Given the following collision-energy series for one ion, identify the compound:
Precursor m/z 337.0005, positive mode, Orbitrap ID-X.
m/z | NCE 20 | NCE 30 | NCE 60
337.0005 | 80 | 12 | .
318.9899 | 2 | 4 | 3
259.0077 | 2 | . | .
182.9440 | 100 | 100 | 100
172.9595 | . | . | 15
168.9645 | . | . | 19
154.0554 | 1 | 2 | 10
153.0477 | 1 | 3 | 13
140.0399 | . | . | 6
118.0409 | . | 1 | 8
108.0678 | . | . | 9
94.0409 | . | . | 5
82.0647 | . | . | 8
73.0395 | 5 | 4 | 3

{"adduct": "[M+H]+", "fragments": "182.9440 C7H4BrO+; 168.9645 C7H6Br+; 154.0554 C7H10N2S+; 153.0477 C7H9N2S+", "formula": "C14H13BrN2OS", "smiles": "O=C(CSc1nc(C)cc(C)n1)c1ccc(Br)cc1"}
